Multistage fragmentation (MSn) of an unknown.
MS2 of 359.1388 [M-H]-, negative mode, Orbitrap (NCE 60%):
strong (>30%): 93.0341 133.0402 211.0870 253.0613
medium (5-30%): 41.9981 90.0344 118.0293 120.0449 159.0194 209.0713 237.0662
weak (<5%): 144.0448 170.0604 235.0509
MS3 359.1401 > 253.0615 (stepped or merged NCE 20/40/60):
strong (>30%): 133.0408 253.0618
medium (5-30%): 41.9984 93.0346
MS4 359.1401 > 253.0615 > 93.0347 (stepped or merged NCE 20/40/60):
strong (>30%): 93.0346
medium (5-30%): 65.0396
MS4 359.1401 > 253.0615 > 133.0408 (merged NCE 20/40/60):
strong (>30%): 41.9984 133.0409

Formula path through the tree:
C22H19N2O3- -(C8H10)-> C14H9N2O3- -(C8H4N2O2)-> C6H5O-
C22H19N2O3- -(C8H10)-> C14H9N2O3- -(C7H4O2)-> C7H5N2O-
{"formula": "C22H20N2O3", "smiles": "N(C(=O)c1ccccc1OCC)c1cccc(NC(=O)c2ccccc2)c1"}
